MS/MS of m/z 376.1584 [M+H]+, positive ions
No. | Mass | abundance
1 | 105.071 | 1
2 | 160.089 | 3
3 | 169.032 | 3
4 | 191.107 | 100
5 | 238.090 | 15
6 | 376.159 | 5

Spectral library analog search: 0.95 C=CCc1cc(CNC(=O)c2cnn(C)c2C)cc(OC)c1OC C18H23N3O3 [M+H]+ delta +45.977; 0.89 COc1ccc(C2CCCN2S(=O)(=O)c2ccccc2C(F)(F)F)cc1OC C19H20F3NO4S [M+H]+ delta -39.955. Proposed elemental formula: C20H25NO4S. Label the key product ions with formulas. 238.090 C12H16NO2S+, 191.107 C12H15O2+, 160.089 C11H12O+. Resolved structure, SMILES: COc1ccc(C2CCCN2S(=O)(=O)c2cc(C)ccc2C)cc1OC. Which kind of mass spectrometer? Bruker timsTOF Pro 2. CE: 20 eV. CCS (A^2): 180.2.
